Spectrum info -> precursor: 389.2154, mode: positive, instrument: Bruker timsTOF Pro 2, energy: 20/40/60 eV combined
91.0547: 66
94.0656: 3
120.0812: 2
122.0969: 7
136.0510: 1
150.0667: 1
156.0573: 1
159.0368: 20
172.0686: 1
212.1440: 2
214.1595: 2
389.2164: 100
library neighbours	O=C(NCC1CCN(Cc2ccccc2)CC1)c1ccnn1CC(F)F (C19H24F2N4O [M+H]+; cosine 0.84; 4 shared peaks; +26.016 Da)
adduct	[M+H]+
neutral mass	388.2075
formula	C21H26F2N4O
fragments	159.0368 C6H5F2N2O+, 122.0969 C8H12N+, 91.0547 C7H7+
smiles	Cn1cc(C(=O)NCC2CN(Cc3ccccc3)CC23CCC3)c(C(F)F)n1
